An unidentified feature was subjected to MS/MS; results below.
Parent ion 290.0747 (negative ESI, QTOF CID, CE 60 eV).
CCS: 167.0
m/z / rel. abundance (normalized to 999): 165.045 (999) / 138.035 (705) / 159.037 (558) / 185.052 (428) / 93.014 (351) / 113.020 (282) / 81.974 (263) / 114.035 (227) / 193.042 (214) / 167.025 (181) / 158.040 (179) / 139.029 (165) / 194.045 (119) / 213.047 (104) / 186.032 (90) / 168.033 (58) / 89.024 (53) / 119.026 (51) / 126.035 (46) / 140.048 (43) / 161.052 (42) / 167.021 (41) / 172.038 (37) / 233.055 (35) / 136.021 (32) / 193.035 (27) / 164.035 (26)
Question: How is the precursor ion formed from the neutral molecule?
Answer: [M-H]-
Question: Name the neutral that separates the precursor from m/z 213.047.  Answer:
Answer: C2H4FNO
Question: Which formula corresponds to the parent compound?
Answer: C14H11F2N3O2
Question: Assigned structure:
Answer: CNC(=O)c1cnc(C=Cc2cccc(F)c2F)[nH]c1=O
